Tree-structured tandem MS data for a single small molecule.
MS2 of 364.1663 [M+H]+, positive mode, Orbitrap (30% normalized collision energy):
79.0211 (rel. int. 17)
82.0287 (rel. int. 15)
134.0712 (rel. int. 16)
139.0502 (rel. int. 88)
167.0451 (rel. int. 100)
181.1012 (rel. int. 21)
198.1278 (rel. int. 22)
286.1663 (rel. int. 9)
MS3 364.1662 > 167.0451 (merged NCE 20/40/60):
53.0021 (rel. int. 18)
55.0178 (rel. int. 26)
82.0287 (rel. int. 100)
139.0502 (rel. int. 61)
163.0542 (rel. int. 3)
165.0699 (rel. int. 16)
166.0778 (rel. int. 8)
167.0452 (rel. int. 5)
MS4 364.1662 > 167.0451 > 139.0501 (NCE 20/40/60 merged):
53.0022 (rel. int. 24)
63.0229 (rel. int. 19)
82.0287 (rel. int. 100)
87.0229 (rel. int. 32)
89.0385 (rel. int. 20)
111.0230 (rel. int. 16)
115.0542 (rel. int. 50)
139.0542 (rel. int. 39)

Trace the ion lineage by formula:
C21H22N3O3+ -(C14H15N)-> C7H7N2O3+ -(CO)-> C6H7N2O2+
Proposed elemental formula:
C21H21N3O3
Top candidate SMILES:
Cn1c(=O)ccn(CC(=O)N2CCCC2c2cccc3ccccc23)c1=O
